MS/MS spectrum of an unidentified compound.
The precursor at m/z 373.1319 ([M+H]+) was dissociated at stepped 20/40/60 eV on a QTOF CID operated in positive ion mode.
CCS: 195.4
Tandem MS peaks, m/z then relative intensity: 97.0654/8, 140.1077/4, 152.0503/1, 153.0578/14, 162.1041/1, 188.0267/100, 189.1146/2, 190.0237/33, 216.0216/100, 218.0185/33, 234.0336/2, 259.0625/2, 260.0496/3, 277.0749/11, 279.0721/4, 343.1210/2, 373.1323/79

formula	C20H21ClN2O3
smiles	O=C(c1cc(-c2ccccn2)ccc1Cl)N1CCOC2(CCOCC2)C1
